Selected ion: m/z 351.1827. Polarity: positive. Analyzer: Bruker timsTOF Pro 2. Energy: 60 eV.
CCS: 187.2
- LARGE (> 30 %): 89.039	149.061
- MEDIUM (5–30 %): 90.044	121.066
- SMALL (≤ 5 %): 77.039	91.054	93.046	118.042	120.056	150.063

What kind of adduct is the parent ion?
[M+H]+
Composition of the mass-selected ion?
C20H23N4O2+
Give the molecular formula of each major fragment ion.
149.061 C9H9O2+, 121.066 C8H9O+, 89.039 C7H5+
Q: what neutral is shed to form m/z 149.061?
C11H14N4
So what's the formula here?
C20H22N4O2
Q: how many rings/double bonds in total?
12
Structure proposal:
COCc1ccc(C(=O)N2CCC(c3nnc4ccccn34)CC2)cc1
Compound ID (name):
1-[4-(methoxymethyl)benzoyl]-4-{[1,2,4]triazolo[4,3-a]pyridin-3-yl}piperidine
